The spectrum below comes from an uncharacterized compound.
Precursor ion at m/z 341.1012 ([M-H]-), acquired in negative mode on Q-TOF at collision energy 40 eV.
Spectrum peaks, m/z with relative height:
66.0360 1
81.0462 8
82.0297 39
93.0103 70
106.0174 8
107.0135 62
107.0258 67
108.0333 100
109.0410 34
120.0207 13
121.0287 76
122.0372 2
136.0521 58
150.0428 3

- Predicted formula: C15H14N6O4
- Assigned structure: COC(=O)c1ccc(NC(=O)Cn2nnc3c(cnn3C)c2=O)cc1
